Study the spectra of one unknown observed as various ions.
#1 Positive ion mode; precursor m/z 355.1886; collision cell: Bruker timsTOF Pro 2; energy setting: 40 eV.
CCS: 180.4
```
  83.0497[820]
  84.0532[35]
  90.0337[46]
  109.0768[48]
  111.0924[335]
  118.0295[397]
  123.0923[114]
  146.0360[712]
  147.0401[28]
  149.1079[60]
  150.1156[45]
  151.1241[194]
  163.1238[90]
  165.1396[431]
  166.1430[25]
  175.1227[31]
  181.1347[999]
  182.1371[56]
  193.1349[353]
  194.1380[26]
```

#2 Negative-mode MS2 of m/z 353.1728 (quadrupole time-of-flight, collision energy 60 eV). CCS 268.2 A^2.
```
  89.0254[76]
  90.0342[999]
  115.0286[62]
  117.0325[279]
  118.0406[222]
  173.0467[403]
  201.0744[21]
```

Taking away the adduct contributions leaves 354.1813 from 355.1886 as [M+H]+; 354.1801 from 353.1728 as [M-H]-.
1. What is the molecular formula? C18H22N6O2
2. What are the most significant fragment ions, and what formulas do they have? from the [M+H]+ precursor, 181.1347 C10H17N2O+; 165.1396 C10H17N2+; 146.0360 C7H4N3O+; 118.0295 C7H4NO+; 83.0497 C5H7O+
3. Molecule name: N-{[(2S,3R)-2-(1,3,5-trimethyl-1H-pyrazol-4-yl)oxolan-3-yl]methyl}-1H-1,2,3-benzotriazole-5-carboxamide
4. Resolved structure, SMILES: Cc1nn(C)c(C)c1C1OCCC1CNC(=O)c1ccc2[nH]nnc2c1
